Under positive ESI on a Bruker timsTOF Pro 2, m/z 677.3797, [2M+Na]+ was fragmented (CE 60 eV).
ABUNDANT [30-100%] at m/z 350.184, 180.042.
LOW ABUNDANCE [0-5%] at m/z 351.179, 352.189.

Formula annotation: C19H25N3O2
Fragmentation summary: 350.184 C19H25N3NaO2+; 180.042 C10H7NNaO+
Proposed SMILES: CC(C)C(=O)N1CCC(NCc2cc3ccccc3nc2O)CC1
